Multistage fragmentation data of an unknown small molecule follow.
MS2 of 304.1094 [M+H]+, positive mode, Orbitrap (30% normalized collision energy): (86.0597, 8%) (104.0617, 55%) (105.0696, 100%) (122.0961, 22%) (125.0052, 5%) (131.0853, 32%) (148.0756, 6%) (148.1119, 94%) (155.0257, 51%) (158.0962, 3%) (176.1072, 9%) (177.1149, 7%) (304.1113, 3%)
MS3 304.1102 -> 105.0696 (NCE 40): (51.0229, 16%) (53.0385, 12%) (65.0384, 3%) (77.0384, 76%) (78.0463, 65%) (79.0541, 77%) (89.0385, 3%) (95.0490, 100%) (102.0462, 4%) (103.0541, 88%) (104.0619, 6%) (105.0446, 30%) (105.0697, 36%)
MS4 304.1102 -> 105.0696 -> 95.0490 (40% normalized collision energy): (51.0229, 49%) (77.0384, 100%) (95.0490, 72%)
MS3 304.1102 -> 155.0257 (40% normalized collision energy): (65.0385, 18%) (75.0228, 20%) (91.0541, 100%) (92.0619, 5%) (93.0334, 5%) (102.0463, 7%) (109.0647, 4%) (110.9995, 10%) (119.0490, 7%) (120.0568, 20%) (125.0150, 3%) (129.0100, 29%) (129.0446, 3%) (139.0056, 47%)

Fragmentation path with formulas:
C17H19ClNO2+ -(C9H10ClNO2)-> C8H9+
C17H19ClNO2+ -(C9H11NO)-> C8H8ClO+
Q: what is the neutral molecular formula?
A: C17H18ClNO2
Q: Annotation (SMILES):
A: CC(Oc1ccccc1Cl)C(=O)NCCc1ccccc1
